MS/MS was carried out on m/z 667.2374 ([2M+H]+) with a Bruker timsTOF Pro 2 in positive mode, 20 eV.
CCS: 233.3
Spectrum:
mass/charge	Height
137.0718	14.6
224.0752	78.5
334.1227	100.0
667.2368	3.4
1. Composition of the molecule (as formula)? C16H19N3O3S
2. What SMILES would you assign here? CC(NC(=O)c1ccc[nH]1)c1ccc(N2CCCS2(=O)=O)cc1
